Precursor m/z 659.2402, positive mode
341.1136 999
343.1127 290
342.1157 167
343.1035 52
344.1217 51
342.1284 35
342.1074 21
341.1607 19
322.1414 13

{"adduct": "[2M+Na]+", "neutral_mass": "318.1247", "formula": "C16H19ClN4O", "instrument": "Bruker timsTOF Pro 2", "collision_energy": "stepped 20/40/60 eV"}
